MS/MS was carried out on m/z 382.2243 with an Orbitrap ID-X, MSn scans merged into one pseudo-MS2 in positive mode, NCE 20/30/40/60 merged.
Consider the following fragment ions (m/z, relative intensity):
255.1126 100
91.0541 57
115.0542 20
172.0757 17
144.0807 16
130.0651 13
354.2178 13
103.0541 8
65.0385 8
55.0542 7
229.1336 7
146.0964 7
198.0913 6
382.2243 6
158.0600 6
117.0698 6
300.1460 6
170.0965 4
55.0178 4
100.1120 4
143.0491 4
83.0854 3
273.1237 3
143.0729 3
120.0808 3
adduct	[M+H]+
formula	C21H27N5O2
precursor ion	C21H28N5O2+
fragments	172.0757 C11H10NO+, 144.0807 C10H10N+, 130.0651 C9H8N+, 115.0542 C9H7+, 103.0541 C8H7+, 91.0541 C7H7+, 65.0385 C5H5+, 55.0542 C4H7+
diagnostic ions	91.0541 = benzyl/tropylium
smiles	O=C(NC1CCCCC1)c1cn(CC2CC(=O)N(Cc3ccccc3)C2)nn1
